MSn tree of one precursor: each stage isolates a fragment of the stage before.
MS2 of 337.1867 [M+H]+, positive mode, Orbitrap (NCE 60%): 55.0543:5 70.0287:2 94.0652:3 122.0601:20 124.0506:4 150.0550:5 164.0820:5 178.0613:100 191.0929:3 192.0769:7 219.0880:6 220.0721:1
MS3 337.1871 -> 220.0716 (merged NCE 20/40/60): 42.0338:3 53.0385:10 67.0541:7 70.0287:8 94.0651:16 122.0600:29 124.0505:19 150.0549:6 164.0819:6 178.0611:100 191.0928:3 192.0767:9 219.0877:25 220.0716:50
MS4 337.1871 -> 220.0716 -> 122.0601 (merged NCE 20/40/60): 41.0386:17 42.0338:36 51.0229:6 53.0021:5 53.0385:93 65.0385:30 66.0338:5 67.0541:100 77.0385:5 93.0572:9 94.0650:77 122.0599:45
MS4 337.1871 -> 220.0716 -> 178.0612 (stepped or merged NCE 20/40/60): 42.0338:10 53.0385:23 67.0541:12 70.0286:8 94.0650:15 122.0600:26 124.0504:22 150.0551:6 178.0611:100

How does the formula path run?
C16H25N4O4+ -(C6H15NO)-> C10H10N3O3+ -(C3H2N2O2)-> C7H8NO+
C16H25N4O4+ -(C6H15NO)-> C10H10N3O3+ -(C2H2O)-> C8H8N3O2+
Q: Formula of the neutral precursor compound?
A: C16H24N4O4
Q: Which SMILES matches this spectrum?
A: CCC(C)C(CO)NC(=O)CCc1c(C)[nH]c2cc(=O)[nH]n2c1=O
